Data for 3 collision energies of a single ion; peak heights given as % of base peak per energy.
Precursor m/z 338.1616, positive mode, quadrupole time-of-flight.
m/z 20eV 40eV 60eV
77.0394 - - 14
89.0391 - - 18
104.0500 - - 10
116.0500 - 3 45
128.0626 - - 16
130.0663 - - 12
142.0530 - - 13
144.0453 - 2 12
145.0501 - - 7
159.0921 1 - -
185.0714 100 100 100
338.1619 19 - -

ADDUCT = [M+H]+
FRAGMENTS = 185.0714 C11H9N2O+; 142.0530 C9H6N2+; 77.0394 C6H5+
FORMULA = C18H19N5O2
SMILES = Cc1nn(-c2ccccc2)cc1C(=O)NC1CC(O)C1n1cccn1
NAME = N-[(1S,2R,3R)-3-hydroxy-2-(1H-pyrazol-1-yl)cyclobutyl]-3-methyl-1-phenyl-1H-pyrazole-4-carboxamide
